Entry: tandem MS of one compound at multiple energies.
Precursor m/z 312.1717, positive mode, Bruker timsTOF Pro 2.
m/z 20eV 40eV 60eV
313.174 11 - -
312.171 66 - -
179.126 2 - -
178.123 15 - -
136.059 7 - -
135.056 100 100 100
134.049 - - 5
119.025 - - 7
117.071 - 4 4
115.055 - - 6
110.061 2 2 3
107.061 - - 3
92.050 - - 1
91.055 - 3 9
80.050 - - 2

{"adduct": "[M+H]+", "fragments": "178.123 C11H16NO+, 135.056 C7H7N2O+", "formula": "C18H21N3O2", "smiles": "Cc1cc(NC(=O)N2CCOC(Cc3ccccc3)C2)ccn1"}
